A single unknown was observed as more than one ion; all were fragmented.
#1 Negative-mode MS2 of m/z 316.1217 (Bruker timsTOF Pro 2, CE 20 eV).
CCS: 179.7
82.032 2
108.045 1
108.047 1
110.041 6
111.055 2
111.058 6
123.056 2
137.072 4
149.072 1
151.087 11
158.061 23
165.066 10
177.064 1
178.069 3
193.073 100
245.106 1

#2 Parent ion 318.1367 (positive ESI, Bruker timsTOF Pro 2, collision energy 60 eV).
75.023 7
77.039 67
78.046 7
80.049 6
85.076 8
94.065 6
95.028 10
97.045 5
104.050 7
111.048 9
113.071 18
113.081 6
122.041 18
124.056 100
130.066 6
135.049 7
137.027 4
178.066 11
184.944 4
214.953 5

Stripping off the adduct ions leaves 317.1290 from 316.1217 as [M-H]-, 317.1294 from 318.1367 as [M+H]+.
FORMULA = C15H16FN5O2
FRAGMENTS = from the [M+H]+ precursor, 178.066 C10H9FNO+, 124.056 C7H7FN+, 122.041 C7H5FN+, 95.028 C6H4F+, 77.039 C6H5+
SMILES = Cc1c(NC(=O)C2CC(=O)N(c3ccccc3F)C2)nnn1C
